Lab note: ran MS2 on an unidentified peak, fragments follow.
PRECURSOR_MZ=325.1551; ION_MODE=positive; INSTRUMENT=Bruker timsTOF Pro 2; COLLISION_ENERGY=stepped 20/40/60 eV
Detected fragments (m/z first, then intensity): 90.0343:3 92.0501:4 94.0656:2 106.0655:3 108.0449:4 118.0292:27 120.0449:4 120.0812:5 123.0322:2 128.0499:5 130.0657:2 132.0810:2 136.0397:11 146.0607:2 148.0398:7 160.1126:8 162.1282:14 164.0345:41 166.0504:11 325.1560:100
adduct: [M+H]+
neutral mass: 324.1474
fragments: 164.0345 C8H6NO3+; 162.1282 C11H16N+; 118.0292 C7H4NO+
formula: C19H20N2O3
rdbe: 11
smiles: Cc1c(C(=O)O)cncc1C(=O)N1CCCC(C)c2ccccc21
